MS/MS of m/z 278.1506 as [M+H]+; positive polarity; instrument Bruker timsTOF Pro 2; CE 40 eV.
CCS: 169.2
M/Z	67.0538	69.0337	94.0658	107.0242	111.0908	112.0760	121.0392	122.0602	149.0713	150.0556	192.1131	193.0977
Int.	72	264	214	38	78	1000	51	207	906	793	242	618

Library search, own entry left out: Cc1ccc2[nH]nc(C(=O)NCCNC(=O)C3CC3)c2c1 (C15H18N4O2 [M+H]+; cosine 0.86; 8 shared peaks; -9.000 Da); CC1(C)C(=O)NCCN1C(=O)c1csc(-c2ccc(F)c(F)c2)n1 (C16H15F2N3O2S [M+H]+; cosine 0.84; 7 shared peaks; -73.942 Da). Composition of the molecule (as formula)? C14H19N3O3. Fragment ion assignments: 193.0977 C10H13N2O2+; 192.1131 C10H14N3O+; 150.0556 C8H8NO2+; 149.0713 C8H9N2O+; 122.0602 C7H8NO+; 112.0760 C6H10NO+; 94.0658 C6H8N+; 69.0337 C4H5O+. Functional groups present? amide, lactam, piperazine. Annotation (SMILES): CC1(C)C(=O)NCCN1C(=O)c1coc(CC2CC2)n1.
